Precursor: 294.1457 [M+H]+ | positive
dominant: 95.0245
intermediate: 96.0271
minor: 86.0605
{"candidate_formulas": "C14H19N3O4 (+3.0 ppm), C12H24FN3S2 (-3.9 ppm), C9H20ClN7O2 (+5.9 ppm); 21 CHNOPSFCl formulas within 10 ppm", "formula": "C14H19N3O4", "smiles": "O=C(O)C1CN(C(=O)c2ccn(C3CCCC3)n2)CCO1", "instrument": "Bruker timsTOF Pro 2", "collision_energy": "60 eV", "ccs": "166.3"}
